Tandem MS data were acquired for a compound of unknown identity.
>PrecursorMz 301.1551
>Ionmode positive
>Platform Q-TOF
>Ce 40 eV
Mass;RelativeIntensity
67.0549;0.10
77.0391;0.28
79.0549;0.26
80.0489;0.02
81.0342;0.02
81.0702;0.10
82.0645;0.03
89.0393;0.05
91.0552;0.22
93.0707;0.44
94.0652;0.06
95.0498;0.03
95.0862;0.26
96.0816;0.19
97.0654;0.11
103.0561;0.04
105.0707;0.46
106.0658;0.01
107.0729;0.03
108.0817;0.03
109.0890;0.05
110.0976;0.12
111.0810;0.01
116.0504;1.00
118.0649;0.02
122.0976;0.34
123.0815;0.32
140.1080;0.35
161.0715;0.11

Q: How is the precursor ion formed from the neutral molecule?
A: [M+H]+
Q: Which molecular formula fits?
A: C17H20N2O3
Q: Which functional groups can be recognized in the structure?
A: amide; alcohol; nitrile; benzene ring
Q: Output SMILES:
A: N#Cc1cccc(CC(=O)NC2CC(O)C23CCOCC3)c1
